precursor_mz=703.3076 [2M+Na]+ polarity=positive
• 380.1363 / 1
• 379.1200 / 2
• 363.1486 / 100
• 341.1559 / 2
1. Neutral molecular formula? C20H21FN2O2
2. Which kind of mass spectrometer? Bruker timsTOF Pro 2
3. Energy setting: 20 eV
4. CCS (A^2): 252.3
